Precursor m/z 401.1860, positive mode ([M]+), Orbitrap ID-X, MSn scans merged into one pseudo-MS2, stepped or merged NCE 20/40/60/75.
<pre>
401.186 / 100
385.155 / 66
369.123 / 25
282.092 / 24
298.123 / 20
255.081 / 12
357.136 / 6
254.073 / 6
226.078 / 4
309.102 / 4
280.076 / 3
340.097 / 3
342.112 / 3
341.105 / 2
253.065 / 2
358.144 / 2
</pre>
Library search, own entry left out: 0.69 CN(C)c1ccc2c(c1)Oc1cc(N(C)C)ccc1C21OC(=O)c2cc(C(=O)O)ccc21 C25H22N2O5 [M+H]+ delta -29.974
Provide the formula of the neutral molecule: C25H25N2O3+
Which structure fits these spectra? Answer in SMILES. c1c2oc3cc(N(C)C)ccc3c(-c3ccccc3C(=O)OC)c-2ccc1=[N+](C)C
State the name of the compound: TMRM
